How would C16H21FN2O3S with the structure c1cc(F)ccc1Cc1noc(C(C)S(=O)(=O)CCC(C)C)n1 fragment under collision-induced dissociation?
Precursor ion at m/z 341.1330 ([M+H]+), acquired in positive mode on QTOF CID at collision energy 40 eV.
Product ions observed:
{"peak_mz": [83.0297,109.0453,122.0403,124.0563,135.0489,149.0518,150.0601,177.0832,205.0778,206.0860], "RelativeIntensity": [4,100,2,5,3,4,39,5,2,5], "ion": ["","C7H6F+","","","C5H11O2S+","C8H6FN2+","","C10H10FN2+","C11H10FN2O+",""]}
Collision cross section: 179.5
